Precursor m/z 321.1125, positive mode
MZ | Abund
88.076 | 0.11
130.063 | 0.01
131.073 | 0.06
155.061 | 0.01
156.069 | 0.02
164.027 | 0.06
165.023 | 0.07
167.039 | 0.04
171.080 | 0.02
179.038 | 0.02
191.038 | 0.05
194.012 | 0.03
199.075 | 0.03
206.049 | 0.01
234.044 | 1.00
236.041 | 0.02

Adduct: [M+H]+
Formulas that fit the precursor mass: C12H18ClFN4O3 (+0.2 ppm), C8H17ClN10S (+1.7 ppm), C11H10F2N10 (-1.8 ppm), C15H17ClN4O2 (+3.8 ppm), C8H14ClFN10O (+8.6 ppm); 67 CHNOPSFCl formulas within 10 ppm
Best-fit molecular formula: C15H17ClN4O2
NEUTRAL_LOSSES: C4H9NO (morpholine) to 234.044
What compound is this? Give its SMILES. Cc1cc(NC(=O)N2CCOCC2)nn1-c1cccc(Cl)c1
MS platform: Bruker timsTOF Pro 2
Which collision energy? 40 eV
CCS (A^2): 179.5
